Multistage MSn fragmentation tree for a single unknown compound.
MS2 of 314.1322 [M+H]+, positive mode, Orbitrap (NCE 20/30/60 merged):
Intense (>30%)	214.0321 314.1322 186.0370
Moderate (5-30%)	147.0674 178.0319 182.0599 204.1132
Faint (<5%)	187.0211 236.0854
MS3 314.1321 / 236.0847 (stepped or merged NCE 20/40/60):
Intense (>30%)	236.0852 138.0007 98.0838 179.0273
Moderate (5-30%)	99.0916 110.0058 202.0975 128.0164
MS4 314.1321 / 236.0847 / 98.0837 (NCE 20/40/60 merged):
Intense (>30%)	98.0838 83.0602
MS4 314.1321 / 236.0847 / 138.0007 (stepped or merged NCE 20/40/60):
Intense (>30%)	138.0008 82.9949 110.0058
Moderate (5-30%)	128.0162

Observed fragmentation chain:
C17H20N3OS+, minus C6H6 gives C11H14N3OS+, minus C6H4NOS gives C5H10N2+
C17H20N3OS+, minus C6H6 gives C11H14N3OS+, minus C5H10N2 gives C6H4NOS+
Formula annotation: C17H19N3OS. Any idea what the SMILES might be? CN1CCN(C(=O)c2cccnc2Sc2ccccc2)CC1.
